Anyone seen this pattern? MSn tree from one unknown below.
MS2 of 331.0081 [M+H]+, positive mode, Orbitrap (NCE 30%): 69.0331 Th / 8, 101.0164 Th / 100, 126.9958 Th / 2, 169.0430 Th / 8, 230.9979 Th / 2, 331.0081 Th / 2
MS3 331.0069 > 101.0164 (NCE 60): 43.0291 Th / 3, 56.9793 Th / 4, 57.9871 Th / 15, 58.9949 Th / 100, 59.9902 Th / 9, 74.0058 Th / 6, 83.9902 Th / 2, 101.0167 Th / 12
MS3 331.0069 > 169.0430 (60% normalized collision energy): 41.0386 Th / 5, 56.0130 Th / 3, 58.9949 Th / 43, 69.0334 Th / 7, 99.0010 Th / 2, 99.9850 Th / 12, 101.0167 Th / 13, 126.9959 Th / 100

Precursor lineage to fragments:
C13H13Cl2N2O2S+ -(C10H8Cl2O2)-> C3H5N2S+
C13H13Cl2N2O2S+ -(C6H4Cl2O)-> C7H9N2OS+
Formula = C13H12Cl2N2O2S
Smiles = C(=O)(CCCOc1ccc(Cl)cc1Cl)Nc1nccs1
